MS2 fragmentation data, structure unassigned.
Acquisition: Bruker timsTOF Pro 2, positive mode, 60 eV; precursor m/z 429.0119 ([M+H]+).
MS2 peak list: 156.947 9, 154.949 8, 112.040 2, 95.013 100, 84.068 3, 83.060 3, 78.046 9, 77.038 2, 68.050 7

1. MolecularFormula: C16H17BrN2O5S
2. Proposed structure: COc1ccc(Br)cc1S(=O)(=O)N1CCN(C(=O)c2ccco2)CC1
3. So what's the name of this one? 1-(5-bromo-2-methoxybenzenesulfonyl)-4-(furan-2-carbonyl)piperazine
